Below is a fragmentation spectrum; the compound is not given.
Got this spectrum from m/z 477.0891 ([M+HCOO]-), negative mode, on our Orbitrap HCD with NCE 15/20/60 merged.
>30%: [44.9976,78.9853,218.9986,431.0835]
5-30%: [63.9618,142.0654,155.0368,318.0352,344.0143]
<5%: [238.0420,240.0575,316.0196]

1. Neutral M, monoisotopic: 432.0911
2. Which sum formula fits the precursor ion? C22H22ClN2O6S-
3. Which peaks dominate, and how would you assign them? 431.0835 C21H20ClN2O4S-; 344.0143 C17H11ClNO3S-; 318.0352 C16H13ClNO2S-; 78.9853 CH3O2S-; 63.9618 O2S-
4. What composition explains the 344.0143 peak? C17H11ClNO3S-
5. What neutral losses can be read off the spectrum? CH2O2 (formic acid from the adduct) to 431.0835
6. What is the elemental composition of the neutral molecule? C21H21ClN2O4S
7. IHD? 12
8. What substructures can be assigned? amide; benzene ring; indole; morpholine; aryl chloride
9. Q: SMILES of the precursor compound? O=C(CS(=O)(=O)c1cn(Cc2ccc(Cl)cc2)c2ccccc12)N1CCOCC1
